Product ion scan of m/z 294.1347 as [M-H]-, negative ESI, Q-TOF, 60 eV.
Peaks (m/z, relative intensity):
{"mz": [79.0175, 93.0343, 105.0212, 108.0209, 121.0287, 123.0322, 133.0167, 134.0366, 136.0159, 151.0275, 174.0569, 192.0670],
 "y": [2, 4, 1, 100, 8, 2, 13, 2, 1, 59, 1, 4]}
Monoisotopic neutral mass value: 295.1420. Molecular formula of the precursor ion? C15H20NO5-. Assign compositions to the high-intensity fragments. 151.0275 C7H5NO3-; 133.0167 C7H3NO2-; 108.0209 C6H4O2-. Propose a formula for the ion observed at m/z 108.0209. C6H4O2-. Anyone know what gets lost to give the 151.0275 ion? C8H15O2. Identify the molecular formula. C15H21NO5. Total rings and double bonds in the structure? 6. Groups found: ester, amide, phenol, methoxy, benzene ring. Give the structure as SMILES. COc1ccc(O)c(C(=O)NCC(C)C(=O)OC(C)C)c1.
